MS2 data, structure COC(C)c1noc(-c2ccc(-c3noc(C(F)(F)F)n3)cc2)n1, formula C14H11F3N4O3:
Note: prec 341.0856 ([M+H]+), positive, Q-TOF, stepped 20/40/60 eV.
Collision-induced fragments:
msms <- data.frame(mz = c(341.087, 309.060, 241.023, 240.038, 213.027, 198.067, 193.022, 165.027, 163.030, 146.025, 144.033, 135.036, 116.038, 90.035, 75.023, 68.995),
  intensity = c(53, 810, 1000, 27, 42, 34, 46, 47, 64, 29, 235, 40, 168, 162, 41, 63))
CCS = 176.9
